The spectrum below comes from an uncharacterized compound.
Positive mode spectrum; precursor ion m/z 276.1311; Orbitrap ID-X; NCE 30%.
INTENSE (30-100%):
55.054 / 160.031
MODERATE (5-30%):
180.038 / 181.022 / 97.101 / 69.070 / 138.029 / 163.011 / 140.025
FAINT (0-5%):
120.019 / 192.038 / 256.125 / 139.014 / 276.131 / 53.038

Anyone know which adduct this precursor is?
[M+H]+
The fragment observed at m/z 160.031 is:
C5H4F2N3O+
Elemental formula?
C12H16F3N3O
Note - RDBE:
5
Candidate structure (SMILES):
[nH]1ncc(C(F)(F)F)c1C(=O)NC1CC(C(C)C)C1
